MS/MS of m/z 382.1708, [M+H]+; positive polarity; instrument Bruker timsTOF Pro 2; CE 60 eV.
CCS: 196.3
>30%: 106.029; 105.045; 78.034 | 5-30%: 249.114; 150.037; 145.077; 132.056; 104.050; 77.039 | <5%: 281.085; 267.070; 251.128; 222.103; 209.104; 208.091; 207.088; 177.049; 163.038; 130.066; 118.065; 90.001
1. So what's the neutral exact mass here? 381.1623
2. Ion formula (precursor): C20H24N5OS+
3. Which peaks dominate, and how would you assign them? 249.114 C15H13N4+, 78.034 C5H4N+, 77.039 C6H5+
4. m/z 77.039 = C6H5+
5. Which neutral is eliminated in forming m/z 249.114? C5H11NOS
6. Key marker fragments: 77.039 = phenyl
7. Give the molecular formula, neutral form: C20H23N5OS
8. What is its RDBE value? 12
9. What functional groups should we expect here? amide; thioether; benzene ring; pyridine
10. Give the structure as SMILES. Cc1ccc(-n2c(SCC(=O)NC(C)C)nnc2-c2cccnc2)c(C)c1
